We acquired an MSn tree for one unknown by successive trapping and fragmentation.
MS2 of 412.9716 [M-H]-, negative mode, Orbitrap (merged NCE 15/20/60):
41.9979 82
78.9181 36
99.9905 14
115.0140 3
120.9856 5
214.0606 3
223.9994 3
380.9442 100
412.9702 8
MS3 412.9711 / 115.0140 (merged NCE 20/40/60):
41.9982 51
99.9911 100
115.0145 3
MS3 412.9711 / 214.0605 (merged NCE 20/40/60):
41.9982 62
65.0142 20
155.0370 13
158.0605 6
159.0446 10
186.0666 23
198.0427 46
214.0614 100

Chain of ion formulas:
C14H11BrFN4O3S-, minus C11H8BrFN2S gives C3H3N2O3-
1. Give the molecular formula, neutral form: C14H12BrFN4O3S
2. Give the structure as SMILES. COC(=O)NNC(=O)c1nc(SCc2ccc(F)cc2)ncc1Br
